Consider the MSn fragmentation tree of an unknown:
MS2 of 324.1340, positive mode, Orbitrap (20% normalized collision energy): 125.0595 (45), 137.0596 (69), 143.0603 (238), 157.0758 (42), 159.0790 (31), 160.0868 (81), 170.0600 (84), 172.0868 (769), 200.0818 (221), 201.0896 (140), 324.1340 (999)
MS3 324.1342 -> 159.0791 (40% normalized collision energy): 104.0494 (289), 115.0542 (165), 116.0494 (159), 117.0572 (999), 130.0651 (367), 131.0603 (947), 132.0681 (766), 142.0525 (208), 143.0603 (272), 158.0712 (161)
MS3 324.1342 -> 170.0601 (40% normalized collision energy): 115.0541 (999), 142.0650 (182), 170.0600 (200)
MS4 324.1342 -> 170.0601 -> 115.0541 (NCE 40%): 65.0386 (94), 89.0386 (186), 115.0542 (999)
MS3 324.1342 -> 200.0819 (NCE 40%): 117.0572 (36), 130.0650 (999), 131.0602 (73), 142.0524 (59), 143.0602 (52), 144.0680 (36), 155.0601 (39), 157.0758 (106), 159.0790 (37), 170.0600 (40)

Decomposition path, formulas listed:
C18H18N3O3+ -(C9H9O3)-> C9H9N3+
C18H18N3O3+ -(C7H8O2)-> C11H10N3O+
- PRECURSOR_TYPE: [M+H]+
- Provide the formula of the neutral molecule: C18H17N3O3
- Annotation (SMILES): COc1ccccc1OCC(=O)NN=Cc1c[nH]c2ccccc12
